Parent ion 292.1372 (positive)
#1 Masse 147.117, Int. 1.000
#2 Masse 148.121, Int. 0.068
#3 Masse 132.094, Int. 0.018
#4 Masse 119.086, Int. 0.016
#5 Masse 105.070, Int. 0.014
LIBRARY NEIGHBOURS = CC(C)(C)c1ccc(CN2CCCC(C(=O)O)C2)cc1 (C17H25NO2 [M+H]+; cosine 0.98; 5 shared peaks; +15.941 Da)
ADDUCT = [M+H]+
NEUTRAL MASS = 291.1293
FORMULA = C16H21NO2S
SMILES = c1cc(C(C)(C)C)ccc1CS(=O)Cc1cc(C)on1
INSTRUMENT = Bruker timsTOF Pro 2
COLLISION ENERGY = 20 eV
CCS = 172.6
